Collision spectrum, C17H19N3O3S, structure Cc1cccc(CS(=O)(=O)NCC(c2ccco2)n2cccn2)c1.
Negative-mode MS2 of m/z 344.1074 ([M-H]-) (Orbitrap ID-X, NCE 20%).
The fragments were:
abundant	67.029	184.043	344.106
less abundant	91.981
